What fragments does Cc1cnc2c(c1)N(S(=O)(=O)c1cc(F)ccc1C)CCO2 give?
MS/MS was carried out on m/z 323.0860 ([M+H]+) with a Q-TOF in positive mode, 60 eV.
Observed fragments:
- TALL [>30%]: 80.0497 [C5H6N+], 94.0657 [C6H8N+], 108.0451, 109.0529, 122.0608, 123.0685, 149.0717
- MEDIUM [5-30%]: 93.0576 [C6H7N+], 95.0732 [C6H9N+], 121.0767, 135.0561
- SHORT [<5%]: 78.0341 [C5H4N+], 92.0500 [C6H6N+], 105.0582, 107.0608 [C6H7N2+], 117.0452 [C7H5N2+]
CCS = 167.8
